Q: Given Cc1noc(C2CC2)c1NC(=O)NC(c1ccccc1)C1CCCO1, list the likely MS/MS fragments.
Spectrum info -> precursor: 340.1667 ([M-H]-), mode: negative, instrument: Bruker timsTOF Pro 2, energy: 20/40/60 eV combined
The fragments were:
mass 77.0390, height 3
mass 96.0455, height 20
mass 98.0606, height 10
mass 129.0716, height 51
mass 146.0974, height 11
mass 157.0544, height 3
mass 163.0522, height 4
mass 164.0591, height 6
mass 165.0659, height 4
mass 176.1084, height 100
mass 185.0712, height 6
mass 199.0870, height 3
mass 202.0872, height 46
mass 299.1400, height 24
mass 340.1662, height 10
